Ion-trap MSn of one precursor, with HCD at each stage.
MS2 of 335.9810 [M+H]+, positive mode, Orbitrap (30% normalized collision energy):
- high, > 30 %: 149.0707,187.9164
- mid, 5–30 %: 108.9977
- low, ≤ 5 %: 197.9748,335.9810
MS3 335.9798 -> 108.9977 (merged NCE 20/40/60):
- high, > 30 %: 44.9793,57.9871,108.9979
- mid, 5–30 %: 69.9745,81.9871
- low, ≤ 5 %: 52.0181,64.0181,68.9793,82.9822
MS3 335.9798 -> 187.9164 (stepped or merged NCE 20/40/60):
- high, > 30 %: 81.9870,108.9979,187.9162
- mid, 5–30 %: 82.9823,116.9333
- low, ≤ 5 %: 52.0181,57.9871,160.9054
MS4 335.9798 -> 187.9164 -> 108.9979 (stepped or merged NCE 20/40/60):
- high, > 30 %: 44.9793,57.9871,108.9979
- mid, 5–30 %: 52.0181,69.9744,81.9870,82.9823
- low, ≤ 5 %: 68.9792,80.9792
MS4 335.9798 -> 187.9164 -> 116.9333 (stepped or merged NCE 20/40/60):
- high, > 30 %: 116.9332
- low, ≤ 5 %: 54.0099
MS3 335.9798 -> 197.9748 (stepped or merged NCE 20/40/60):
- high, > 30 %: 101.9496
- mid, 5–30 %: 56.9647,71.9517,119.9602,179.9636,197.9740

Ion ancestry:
C13H11BrN3OS+ -(C8H8BrN2O)-> C5H3NS+
C13H11BrN3OS+ -(C8H8N2O)-> C5H3BrNS+ -(Br)-> C5H3NS+
Formula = C13H10BrN3OS
Smiles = Cc1cc(C)n(N=Cc2ccc(Br)s2)c(=O)c1C#N
